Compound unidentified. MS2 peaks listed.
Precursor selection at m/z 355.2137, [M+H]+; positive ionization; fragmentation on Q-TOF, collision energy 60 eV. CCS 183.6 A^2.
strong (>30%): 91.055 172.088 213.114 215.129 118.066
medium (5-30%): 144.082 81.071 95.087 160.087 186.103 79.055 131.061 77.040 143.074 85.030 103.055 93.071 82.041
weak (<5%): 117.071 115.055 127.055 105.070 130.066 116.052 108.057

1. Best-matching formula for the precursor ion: C20H27N4O2+
2. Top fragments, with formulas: 215.129 C12H15N4+, 213.114 C12H13N4+, 172.088 C10H10N3+, 144.082 C10H10N+, 118.066 C8H8N+, 95.087 C7H11+, 91.055 C7H7+, 81.071 C6H9+
3. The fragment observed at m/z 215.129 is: C12H15N4+
4. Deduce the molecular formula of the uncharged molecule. C20H26N4O2
5. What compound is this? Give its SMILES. CC1CCC(CCC(=O)N2CCn3c(Cc4ccccc4)nnc3C2)O1
6. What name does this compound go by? 1-{3-benzyl-5H,6H,7H,8H-[1,2,4]triazolo[4,3-a]pyrazin-7-yl}-3-(5-methyloxolan-2-yl)propan-1-one
